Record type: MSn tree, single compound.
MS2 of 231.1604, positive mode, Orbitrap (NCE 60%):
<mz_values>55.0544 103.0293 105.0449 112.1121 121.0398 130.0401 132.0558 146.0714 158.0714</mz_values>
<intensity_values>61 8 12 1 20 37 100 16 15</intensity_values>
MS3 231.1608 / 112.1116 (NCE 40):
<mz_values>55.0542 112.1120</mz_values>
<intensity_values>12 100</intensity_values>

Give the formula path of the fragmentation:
C13H19N4+, minus C6H5N3 gives C7H14N+
Adduct	[M+H]+
Formula	C13H18N4
Smiles	N#Cc1ccc(N2CCC(CCN)CC2)cn1
